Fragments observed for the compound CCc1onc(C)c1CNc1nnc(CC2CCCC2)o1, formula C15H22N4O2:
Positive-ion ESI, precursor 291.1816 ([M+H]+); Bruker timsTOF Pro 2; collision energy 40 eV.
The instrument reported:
168.113	52
151.087	20
125.108	2
124.076	100
96.044	3
83.086	3
81.071	3
68.050	89
67.055	6
Ion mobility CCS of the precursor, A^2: 175.7
